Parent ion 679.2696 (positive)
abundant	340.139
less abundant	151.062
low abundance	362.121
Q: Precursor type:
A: [2M+H]+
Q: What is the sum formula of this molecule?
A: C15H16F3N5O
Q: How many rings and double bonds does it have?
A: 9
Q: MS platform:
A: Bruker timsTOF Pro 2
Q: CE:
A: 40 eV
Q: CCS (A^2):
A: 251.4
